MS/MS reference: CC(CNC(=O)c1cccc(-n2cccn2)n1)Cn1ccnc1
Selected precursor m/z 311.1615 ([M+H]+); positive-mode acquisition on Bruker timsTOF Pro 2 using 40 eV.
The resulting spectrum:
144.056, int 100 C8H6N3+
172.051, int 42 C9H6N3O+
171.067, int 17 C9H7N4+
201.078, int 16 C10H9N4O+
117.045, int 6 C7H5N2+
243.124, int 5 C13H15N4O+
225.113, int 2 C13H13N4+
